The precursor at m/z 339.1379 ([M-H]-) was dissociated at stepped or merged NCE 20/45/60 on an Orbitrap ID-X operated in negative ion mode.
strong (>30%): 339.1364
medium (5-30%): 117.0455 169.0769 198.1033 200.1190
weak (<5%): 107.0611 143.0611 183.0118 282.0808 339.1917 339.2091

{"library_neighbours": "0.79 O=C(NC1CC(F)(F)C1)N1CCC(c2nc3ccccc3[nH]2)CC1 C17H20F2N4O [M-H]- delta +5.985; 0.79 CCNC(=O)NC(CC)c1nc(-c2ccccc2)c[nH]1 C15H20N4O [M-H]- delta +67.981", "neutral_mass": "340.1455", "formula": "C19H21ClN4", "fragments": "200.1190 C12H14N3-, 198.1033 C12H12N3-, 169.0769 C11H9N2-", "name": "Liproxstatin-1", "smiles": "Clc1cccc(CN=C2Nc3ccccc3NC23CCNCC3)c1"}
